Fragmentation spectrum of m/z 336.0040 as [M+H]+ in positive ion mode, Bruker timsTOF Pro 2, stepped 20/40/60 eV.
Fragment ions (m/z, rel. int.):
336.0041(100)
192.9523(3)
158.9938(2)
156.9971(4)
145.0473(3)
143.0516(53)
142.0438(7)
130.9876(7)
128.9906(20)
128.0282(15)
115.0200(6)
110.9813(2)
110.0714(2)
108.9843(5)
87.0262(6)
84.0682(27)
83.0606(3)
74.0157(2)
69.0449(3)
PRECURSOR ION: C11H12ClFN3O2S2+
FORMULA: C11H11ClFN3O2S2
GROUPS: aniline nitrogen, sulfonamide, benzene ring, aryl fluoride, aryl chloride
SMILES: CC(C)c1nnc(NS(=O)(=O)c2cc(F)ccc2Cl)s1
NAME: 2-chloro-5-fluoro-N-[5-(propan-2-yl)-1,3,4-thiadiazol-2-yl]benzene-1-sulfonamide
